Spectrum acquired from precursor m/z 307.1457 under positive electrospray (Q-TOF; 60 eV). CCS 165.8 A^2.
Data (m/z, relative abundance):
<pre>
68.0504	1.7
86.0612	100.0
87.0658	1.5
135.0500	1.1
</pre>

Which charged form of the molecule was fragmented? [M+H]+
Molecular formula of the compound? C16H19FN2O3
Fragmentation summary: 86.0612 C4H8NO+
Rings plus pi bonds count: 8
Structure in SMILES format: CC(=O)N1CCOCC1C(=O)Nc1ccc(C2CC2)c(F)c1
